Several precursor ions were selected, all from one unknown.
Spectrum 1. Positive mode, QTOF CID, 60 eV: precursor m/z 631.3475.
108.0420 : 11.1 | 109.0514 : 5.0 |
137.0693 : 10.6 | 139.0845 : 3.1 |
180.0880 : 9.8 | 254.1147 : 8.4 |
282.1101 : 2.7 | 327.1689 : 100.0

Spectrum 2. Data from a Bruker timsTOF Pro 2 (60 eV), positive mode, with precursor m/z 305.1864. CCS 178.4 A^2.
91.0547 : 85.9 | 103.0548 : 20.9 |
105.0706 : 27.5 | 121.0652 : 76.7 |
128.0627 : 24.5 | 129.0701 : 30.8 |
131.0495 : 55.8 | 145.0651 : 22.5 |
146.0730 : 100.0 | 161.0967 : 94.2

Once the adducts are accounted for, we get 304.1791 from 631.3475 as [2M+Na]+; 304.1791 from 305.1864 as [M+H]+.
1. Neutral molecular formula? C17H24N2O3
2. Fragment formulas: from the [M+H]+ precursor, 161.0967 C11H13O+, 146.0730 C10H10O+, 131.0495 C9H7O+, 121.0652 C8H9O+, 91.0547 C7H7+
3. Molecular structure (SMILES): CC(NC(=O)COc1cccc2c1CCCC2)C(=O)N(C)C
